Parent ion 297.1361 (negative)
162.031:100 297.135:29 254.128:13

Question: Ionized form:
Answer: [M-H]-
Question: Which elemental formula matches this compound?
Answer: C16H18N4O2
Question: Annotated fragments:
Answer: 254.128 C15H16N3O-; 162.031 C7H4N3O2-
Question: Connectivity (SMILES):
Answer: Cc1ccc(CN(C)C(=O)Nc2cccc(C(N)=O)n2)cc1
Question: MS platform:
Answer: Bruker timsTOF Pro 2
Question: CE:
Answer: 20 eV
Question: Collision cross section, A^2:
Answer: 178.7
